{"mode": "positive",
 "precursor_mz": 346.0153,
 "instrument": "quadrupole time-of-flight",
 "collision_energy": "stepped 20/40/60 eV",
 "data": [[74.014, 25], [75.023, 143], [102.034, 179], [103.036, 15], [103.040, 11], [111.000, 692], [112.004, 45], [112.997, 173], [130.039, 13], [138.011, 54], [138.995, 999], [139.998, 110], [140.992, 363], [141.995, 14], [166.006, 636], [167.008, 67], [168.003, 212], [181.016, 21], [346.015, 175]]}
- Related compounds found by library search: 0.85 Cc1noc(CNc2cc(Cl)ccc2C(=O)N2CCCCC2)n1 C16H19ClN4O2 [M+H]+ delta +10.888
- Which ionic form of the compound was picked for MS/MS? [M+H-NH3]+
- neutral_monoisotopic_mass: 362.0337
- Formula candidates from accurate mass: C12H13ClFN4O4P (-0.3 ppm), C20H11FN2S2 (-0.5 ppm), C16H12Cl2N4O2 (+2.3 ppm), C11H14N4O6S2 (-2.5 ppm); 171 CHNOPSFCl formulas within 10 ppm
- Formula: C16H12Cl2N4O2
- Structure, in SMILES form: NC(=O)c1ccc(Cl)cc1NCc1noc(-c2cccc(Cl)c2)n1
